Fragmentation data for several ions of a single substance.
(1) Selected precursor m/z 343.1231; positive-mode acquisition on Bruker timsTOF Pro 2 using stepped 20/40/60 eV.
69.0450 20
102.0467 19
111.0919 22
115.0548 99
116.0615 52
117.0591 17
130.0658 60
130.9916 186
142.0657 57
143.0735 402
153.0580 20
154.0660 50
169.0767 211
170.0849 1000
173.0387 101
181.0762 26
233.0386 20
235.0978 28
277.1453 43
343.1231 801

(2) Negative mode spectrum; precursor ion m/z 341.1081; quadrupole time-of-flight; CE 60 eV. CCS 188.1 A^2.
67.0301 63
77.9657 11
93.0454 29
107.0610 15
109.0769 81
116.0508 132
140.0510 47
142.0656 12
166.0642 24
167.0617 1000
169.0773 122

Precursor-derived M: 342.1158 from 343.1231 as [M+H]+, 342.1154 from 341.1081 as [M-H]-.
Neutral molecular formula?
C17H18N4O2S
What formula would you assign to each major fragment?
from the [M-H]- precursor, 169.0773 C11H9N2-, 167.0617 C11H7N2-, 109.0769 C6H9N2-, 67.0301 C3H3N2-
Putative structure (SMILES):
CC(C)n1cc(S(=O)(=O)Nc2ccc(-c3ccccc3)cn2)cn1
